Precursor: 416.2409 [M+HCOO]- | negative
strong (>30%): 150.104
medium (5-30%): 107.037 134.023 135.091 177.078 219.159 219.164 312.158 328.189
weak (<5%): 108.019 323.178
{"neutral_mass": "371.2434", "candidate_formulas": "C15H34FN3O6 (-1.3 ppm), C14H29F4N7 (+1.7 ppm), C19H29N7O (-1.8 ppm), C13H34ClN7O3 (+4.1 ppm), C18H34ClN5O (-6.7 ppm); 30 CHNOPSFCl formulas within 10 ppm", "formula": "C19H29N7O", "smiles": "Cc1cc(N2CCN(C(=O)c3cnn(C(C)C)c3N)CC2)nc(C(C)C)n1", "instrument": "Bruker timsTOF Pro 2", "collision_energy": "60 eV", "ccs": "212.4"}
